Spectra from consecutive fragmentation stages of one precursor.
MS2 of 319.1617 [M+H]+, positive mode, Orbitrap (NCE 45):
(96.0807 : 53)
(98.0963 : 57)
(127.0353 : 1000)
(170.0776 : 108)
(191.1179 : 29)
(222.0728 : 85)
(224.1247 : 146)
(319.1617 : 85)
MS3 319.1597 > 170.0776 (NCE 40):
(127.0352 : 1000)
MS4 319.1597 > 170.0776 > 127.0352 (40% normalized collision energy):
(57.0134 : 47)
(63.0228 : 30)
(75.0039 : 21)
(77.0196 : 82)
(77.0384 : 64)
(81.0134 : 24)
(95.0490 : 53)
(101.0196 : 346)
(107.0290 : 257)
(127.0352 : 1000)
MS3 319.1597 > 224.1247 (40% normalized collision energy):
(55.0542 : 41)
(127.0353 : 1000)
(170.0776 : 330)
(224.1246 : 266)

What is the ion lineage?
C18H21F2N2O+ -(C9H11NO)-> C9H10F2N+ -(C2H5N)-> C7H5F2+
C18H21F2N2O+ -(C5H5NO)-> C13H16F2N+
1. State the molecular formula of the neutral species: C18H20F2N2O
2. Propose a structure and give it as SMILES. C1CC(COc2ccncc2)CN(Cc2c(F)cccc2F)C1
